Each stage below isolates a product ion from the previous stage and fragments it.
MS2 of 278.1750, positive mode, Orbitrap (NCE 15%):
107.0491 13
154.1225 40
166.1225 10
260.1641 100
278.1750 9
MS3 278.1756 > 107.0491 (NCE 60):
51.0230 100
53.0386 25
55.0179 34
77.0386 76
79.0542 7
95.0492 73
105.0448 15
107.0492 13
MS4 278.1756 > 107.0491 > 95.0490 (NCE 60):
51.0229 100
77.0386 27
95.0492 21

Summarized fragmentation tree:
C16H24NO3+ -(C9H17NO2)-> C7H7O+ -(C)-> C6H7O+
Precursor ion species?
[M+H]+
Neutral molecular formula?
C16H23NO3
Assigned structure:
CN(Cc1ccc(O)cc1)C(=O)CC1(O)CCCCC1
